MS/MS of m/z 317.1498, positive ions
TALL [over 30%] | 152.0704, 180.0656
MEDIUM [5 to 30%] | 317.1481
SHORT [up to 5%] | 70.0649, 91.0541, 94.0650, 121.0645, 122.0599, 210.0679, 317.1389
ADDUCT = [M+H]+
CANDIDATE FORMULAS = C8H22FN6O4P (+0.3 ppm), C17H20N2O4 (+0.7 ppm), C9H24N4O6S (+2.7 ppm), C20H19F3 (-4.3 ppm), C15H25O5P (-4.5 ppm); 23 CHNOPSFCl formulas within 5 ppm
FORMULA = C17H20N2O4
PRECURSOR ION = C17H21N2O4+
FRAGMENTS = 180.0656 C9H10NO3+, 152.0704 C8H10NO2+, 122.0599 C7H8NO+, 91.0541 C7H7+
SMILES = COc1ccccc1CNC(=O)Cn1cc(OC)c(=O)cc1C
INSTRUMENT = Orbitrap ID-X
COLLISION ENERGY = merged NCE 15/20/60
